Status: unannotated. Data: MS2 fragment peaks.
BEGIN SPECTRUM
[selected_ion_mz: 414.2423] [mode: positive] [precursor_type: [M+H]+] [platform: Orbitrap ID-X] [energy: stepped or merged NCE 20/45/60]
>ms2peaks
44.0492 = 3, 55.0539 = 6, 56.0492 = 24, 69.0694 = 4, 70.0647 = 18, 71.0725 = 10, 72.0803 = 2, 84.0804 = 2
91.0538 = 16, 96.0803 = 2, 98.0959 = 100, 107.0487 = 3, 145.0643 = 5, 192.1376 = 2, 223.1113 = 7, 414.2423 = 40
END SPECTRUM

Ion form [M+H]+; neutral M computed as 414.2423 - 1.0073 = 413.2350.
formula_candidates=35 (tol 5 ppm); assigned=C28H31NO2; error=-1.1 ppm; rdbe=14
Annotated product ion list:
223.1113 C16H15O+, loss of C12H17NO
145.0643 C10H9O+, loss of C18H23NO
98.0959 C6H12N+, loss of C22H20O2
91.0538 C7H7+, loss of C21H25NO2; benzyl/tropylium
71.0725 C4H9N+, loss of C24H23O2
70.0647 C4H8N+, loss of C24H24O2; pyrrolinium (proline/pyrrolidine immonium)
69.0694 C5H9+, loss of C23H23NO2
56.0492 C3H6N+, loss of C25H26O2
55.0539 C4H7+, loss of C24H25NO2
Which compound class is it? Benzenoids > Naphthalenes > Phenylnaphthalenes
Spectrum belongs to Lasofoxifene (C28H31NO2); structure given as Oc1ccc2c(c1)CCC(c1ccccc1)C2c1ccc(OCCN2CCCC2)cc1.
